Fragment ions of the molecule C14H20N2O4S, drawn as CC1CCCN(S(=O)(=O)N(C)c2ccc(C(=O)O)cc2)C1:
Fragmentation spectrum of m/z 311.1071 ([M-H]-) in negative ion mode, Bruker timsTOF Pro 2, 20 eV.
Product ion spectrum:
105.058 24 C7H7N-
120.046 21 C7H6NO-
121.053 133 C7H7NO-
149.048 243 C8H7NO2-
162.059 424 C6H12NO2S-
170.029 31 C7H8NO2S-
203.155 29
267.117 397 C13H19N2O2S-
311.107 999 C14H19N2O4S-
CCS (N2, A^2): 178.0
